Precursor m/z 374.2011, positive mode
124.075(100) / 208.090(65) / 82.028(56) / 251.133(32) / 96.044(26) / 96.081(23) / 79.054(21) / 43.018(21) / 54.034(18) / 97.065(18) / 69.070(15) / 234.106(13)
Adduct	[M+H]+
Neutral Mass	373.1936
Formula	C19H27N5OS
Smiles	CSc1nc(C2CC2)cc(N2CCN(Cc3ncoc3C(C)C)CC2)n1
Instrument	Orbitrap ID-X
Collision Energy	NCE 60%
